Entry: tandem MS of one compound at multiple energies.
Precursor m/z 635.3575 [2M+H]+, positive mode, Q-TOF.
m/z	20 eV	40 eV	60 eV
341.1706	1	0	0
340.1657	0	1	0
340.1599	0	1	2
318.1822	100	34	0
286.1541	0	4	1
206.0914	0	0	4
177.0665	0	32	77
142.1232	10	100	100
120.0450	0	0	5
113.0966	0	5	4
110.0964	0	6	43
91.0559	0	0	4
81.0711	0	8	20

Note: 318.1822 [C17H24N3O3+] is the top peak at low CE, replaced by 142.1232 [C8H16NO+] once the energy is high.
Determine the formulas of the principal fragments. 318.1822 C17H24N3O3+, 177.0665 C9H9N2O2+, 142.1232 C8H16NO+, 110.0964 C7H12N+, 81.0711 C6H9+
Best-fit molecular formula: C17H23N3O3
Annotation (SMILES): C1CCCC(NCc2nnc(-c3ccccc3OC)o2)C1OC
Which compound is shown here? (1R,2R)-2-methoxy-N-{[5-(2-methoxyphenyl)-1,3,4-oxadiazol-2-yl]methyl}cyclohexan-1-amine
